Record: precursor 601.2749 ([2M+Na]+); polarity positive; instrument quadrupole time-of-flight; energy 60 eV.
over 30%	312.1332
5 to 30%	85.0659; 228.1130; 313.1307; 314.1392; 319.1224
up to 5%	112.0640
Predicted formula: C15H19N3O3. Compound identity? 4-ethyl-2-[5-(4-methoxyoxan-4-yl)-1,2,4-oxadiazol-3-yl]pyridine. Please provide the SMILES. CCc1ccnc(-c2noc(C3(OC)CCOCC3)n2)c1.
